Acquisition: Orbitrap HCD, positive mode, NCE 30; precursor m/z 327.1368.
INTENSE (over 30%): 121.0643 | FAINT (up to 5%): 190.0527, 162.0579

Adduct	[M+H]+
Formula	C15H22N2O4S
Precursor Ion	C15H23N2O4S+
Class	Organoheterocyclic compounds > Piperidines
Smiles	CS(=O)(=O)N1CCC(C(=O)NCc2ccc(OC)cc2)CC1
